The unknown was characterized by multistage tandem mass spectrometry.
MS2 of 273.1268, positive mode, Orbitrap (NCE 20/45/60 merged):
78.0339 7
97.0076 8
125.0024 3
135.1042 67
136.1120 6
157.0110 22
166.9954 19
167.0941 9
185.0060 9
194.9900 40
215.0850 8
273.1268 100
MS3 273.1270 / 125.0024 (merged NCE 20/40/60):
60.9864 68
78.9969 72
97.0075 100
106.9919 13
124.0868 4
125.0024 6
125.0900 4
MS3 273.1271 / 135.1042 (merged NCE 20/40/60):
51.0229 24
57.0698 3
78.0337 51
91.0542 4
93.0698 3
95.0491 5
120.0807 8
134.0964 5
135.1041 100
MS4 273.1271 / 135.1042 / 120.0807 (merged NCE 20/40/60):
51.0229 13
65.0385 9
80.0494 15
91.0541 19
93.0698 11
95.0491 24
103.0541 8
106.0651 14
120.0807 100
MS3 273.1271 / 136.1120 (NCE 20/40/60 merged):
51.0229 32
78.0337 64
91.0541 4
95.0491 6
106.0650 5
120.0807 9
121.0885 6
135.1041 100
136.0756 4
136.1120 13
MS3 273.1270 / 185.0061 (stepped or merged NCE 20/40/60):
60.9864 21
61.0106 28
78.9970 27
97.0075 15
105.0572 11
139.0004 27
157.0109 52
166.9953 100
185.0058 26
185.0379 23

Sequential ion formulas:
C12H21N2O3S+, minus C3H8NO3S gives C9H13N+, minus CH3 gives C8H10N+
C12H21N2O3S+, minus C3H7NO3S gives C9H14N+
- What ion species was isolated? [M+H]+
- Provide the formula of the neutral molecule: C12H20N2O3S
- Tentative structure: CC(O)CNS(=O)(=O)c1ccc(C(C)(C)C)nc1
